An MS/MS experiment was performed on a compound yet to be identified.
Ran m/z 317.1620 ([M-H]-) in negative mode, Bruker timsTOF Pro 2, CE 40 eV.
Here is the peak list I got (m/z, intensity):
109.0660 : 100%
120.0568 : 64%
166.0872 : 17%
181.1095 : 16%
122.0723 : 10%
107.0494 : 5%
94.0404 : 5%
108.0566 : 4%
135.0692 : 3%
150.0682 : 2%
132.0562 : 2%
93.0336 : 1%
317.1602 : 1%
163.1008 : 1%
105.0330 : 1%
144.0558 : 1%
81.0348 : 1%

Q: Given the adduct [M-H]-, what is the neutral mass? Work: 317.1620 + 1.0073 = 318.1693 Da.
23 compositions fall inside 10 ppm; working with C16H22N4O3 (+0.3 ppm; RDBE 8).
Top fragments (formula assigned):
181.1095 C8H13N4O-, loss of C8H8O2
166.0872 C9H12NO2-, loss of C7H9N3O
122.0723 C6H8N3-, loss of C10H13NO3
120.0568 C6H6N3-, loss of C10H15NO3
109.0660 C7H9O-, loss of C9H12N4O2
107.0494 C7H7O-, loss of C9H14N4O2
94.0404 C4H4N3-, loss of C12H17NO3
Assign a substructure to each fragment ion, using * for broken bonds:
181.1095 *N(C)CC1OCCC1c1ncn[nH]1
166.0872 *N(C)C(=O)c1oc(CC)cc1C
109.0660 *c1oc(CC)cc1C
107.0494 *c1oc(CC)cc1C
Best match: 5-ethyl-N,3-dimethyl-N-{[(2S,3S)-3-(1H-1,2,4-triazol-5-yl)oxolan-2-yl]methyl}furan-2-carboxamide (C16H22N4O3), SMILES CCc1cc(C)c(C(=O)N(C)CC2OCCC2c2ncn[nH]2)o1
Note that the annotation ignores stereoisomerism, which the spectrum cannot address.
